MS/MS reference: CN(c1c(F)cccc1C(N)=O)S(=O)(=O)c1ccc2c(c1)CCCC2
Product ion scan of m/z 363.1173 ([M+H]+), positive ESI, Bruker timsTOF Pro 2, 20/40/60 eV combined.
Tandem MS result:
strong (>30%): 91.055 122.041 123.048 131.086 195.048 282.130 346.092
medium (5-30%): 115.055 116.063 129.071 150.036 151.043 151.067 159.092 168.070 348.091
weak (<5%): 103.054 240.083 266.098 267.105
